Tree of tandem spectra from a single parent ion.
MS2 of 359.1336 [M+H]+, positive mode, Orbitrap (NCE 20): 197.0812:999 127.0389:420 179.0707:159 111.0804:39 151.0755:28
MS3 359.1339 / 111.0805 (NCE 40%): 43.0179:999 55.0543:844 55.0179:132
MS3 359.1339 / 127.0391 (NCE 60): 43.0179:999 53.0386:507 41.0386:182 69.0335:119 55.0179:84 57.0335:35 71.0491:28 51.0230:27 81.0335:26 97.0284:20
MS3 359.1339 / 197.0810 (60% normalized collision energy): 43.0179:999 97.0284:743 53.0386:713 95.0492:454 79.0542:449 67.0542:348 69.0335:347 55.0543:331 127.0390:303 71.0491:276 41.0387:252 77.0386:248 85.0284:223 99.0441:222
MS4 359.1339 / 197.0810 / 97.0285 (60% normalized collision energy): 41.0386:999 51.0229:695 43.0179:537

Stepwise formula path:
C16H23O9+, minus C9H12O8 gives C7H11O+
C16H23O9+, minus C10H16O6 gives C6H7O3+
C16H23O9+, minus C6H10O5 gives C10H13O4+, minus C5H8O2 gives C5H5O2+
{"formula": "C16H22O9", "class": "Organooxygen compounds / Carbohydrates and carbohydrate conjugates", "np_class": "Terpenoids / Monoterpenoids / Secoiridoid monoterpenoids", "smiles": "C=CC1C(OC2OC(CO)C(O)C(O)C2O)OC=C2C(=O)OCCC21", "name": "Sweroside"}
